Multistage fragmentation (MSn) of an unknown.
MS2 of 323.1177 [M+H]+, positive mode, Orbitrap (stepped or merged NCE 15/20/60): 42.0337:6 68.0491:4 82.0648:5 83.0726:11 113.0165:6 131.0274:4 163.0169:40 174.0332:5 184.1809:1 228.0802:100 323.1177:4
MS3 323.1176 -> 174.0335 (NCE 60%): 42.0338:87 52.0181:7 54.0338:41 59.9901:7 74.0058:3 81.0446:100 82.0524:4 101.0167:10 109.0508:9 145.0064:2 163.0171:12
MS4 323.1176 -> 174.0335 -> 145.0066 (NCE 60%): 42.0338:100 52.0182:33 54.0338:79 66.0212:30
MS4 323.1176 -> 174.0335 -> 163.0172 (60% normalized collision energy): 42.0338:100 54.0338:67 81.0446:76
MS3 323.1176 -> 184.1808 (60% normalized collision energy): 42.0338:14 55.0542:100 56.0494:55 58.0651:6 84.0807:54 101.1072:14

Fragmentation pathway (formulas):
C14H19N4O3S+ -(C9H11NO)-> C5H8N3O2S+ -(CH3N)-> C4H5N2O2S+
Formula: C14H18N4O3S
Smiles: Cn1cnc(S(=O)(=O)N2CCCC(Oc3ccncc3)C2)c1
